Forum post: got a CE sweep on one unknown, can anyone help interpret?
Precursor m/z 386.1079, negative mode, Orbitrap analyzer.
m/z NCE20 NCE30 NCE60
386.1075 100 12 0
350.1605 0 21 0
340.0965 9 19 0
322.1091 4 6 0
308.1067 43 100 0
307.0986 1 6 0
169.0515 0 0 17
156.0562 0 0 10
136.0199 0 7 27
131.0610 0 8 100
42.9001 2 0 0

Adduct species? [M-H]-. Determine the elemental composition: C18H18FN5O2S. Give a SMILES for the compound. COc1cc(F)ccc1-c1ncnc(Nc2cccc(CS(C)(=N)=O)c2)n1. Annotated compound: Atuveciclib.
